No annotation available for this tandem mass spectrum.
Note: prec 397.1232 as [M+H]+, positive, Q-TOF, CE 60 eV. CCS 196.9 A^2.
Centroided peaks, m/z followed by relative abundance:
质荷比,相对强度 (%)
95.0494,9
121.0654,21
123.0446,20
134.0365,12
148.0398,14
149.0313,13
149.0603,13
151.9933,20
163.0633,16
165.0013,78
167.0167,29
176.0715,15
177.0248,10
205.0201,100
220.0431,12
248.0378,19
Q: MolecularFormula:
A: C21H20N2O4S
Q: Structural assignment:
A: COc1cccc(-c2nc(C(=O)N3CCc4ccc(O)cc4C3)cs2)c1OC
